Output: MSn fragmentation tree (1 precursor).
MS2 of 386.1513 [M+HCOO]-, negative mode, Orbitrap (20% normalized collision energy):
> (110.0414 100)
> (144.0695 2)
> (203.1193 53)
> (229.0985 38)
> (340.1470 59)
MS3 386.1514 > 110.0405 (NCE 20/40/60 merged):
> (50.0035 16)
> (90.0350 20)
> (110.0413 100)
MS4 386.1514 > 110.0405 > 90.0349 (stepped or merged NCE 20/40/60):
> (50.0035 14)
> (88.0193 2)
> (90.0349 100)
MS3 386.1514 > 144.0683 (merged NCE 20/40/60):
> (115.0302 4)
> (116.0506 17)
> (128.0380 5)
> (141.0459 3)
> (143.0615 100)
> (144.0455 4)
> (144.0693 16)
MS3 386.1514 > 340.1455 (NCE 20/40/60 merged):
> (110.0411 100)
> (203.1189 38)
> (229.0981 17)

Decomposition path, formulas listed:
C20H21FN3O4- -(C14H16N2O4)-> C6H5FN- -(FH)-> C6H4N-
C20H21FN3O4- -(C11H13FNO4)-> C9H8N2-
C20H21FN3O4- -(CH2O2)-> C19H19FN3O2-
- MolecularFormula: C19H20FN3O2
- Deduced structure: CCC(=O)N1CCc2ccc(NC(=O)Nc3ccccc3F)cc2C1
